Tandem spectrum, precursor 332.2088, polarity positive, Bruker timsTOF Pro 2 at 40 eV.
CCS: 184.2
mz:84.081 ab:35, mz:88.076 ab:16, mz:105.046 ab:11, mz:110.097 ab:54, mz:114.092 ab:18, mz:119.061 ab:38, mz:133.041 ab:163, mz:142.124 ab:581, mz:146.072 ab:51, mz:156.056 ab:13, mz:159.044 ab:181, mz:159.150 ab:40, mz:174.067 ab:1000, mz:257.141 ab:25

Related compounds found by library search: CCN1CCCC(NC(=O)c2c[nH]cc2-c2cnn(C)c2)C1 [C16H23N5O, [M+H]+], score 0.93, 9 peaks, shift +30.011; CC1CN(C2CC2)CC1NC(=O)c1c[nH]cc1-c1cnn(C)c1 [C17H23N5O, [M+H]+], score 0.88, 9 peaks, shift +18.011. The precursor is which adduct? [M+H]+. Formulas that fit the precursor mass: C17H25N5O2 (+2.1 ppm), C12H26ClN9 (+4.7 ppm), C11H27F2N5O4 (-4.8 ppm); 16 CHNOPSFCl formulas within 10 ppm. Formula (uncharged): C17H25N5O2. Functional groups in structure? amide; methoxy; tertiary amine; piperidine; pyrazole. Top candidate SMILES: COCCN1CCCC(NC(=O)c2c[nH]cc2-c2cnn(C)c2)C1.
